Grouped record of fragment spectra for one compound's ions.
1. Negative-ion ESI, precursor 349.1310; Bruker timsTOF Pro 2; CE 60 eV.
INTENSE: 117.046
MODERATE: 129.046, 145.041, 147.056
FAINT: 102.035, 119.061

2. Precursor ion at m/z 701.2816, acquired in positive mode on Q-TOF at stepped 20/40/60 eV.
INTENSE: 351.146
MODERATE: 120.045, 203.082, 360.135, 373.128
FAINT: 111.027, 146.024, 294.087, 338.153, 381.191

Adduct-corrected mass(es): 350.1383 from 349.1310 as [M-H]-, 350.1372 from 701.2816 as [2M+H]+.
formula: C19H18N4O3
fragments: from the [M-H]- precursor, 147.056 C8H7N2O-; 145.041 C8H5N2O-; 129.046 C8H5N2-; 117.046 C7H5N2-
smiles: O=C1CN(C(=O)c2ccc(NC(=O)NC3CC3)cc2)c2ccccc2N1
